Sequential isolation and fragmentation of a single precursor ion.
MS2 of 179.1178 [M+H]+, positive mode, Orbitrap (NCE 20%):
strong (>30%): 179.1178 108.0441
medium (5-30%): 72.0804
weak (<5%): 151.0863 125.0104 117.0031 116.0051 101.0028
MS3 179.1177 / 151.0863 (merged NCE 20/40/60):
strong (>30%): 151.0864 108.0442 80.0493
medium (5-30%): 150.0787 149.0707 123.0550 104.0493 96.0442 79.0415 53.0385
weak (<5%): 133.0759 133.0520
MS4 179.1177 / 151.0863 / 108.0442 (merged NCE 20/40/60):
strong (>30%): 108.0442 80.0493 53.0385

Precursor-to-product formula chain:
C10H15N2O+, minus C2H4 gives C8H11N2O+, minus C2H5N gives C6H6NO+
{"formula": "C10H14N2O", "smiles": "CCN(CC)C(=O)c1cccnc1", "name": "Nikethamide"}
